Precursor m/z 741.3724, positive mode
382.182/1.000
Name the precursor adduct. [2M+Na]+. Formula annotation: C21H29NO2S. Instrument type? Bruker timsTOF Pro 2. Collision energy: stepped 20/40/60 eV. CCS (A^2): 274.4.
